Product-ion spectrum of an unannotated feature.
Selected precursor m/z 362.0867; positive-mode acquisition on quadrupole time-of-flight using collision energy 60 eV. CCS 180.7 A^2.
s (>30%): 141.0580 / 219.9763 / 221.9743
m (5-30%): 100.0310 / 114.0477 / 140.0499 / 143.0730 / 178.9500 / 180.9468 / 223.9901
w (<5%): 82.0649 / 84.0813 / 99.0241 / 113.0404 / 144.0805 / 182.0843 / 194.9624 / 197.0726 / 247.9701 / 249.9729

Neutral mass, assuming [M+H]+: 362.0867 - 1.0073 = 361.0794 Da.
The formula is C17H20BrN3O (+1.2 ppm, RDBE 9).
Peak-by-peak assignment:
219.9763 C10H7BrN+, loss of C7H14N2O
143.0730 C10H9N+, loss of C7H12BrN2O
141.0580 C10H7N+, loss of C7H14BrN2O
140.0499 C10H6N+, loss of C7H15BrN2O
Substructures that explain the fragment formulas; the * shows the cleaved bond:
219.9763 *c1cc(C)nc2ccc(Br)cc12
143.0730 *c1ccc2nc(C)cc(*)c2c1
141.0580 *c1ccc2nc(C)cc(*)c2c1
140.0499 *c1ccc2nc(C)cc(*)c2c1
The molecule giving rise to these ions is CNC1CCCN(C(=O)c2cc(C)nc3ccc(Br)cc23)C1 (C17H20BrN3O).
